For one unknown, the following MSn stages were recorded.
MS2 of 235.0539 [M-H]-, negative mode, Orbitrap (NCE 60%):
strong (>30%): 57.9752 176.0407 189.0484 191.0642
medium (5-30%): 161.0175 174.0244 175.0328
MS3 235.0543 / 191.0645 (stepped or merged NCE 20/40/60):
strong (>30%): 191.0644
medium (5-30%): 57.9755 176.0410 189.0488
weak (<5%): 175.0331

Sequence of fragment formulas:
C11H11N2O2S-, minus CO2 gives C10H11N2S-
formula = C11H12N2O2S
smiles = CCc1nc(C)c2c(C)c(C(=O)O)sc2n1
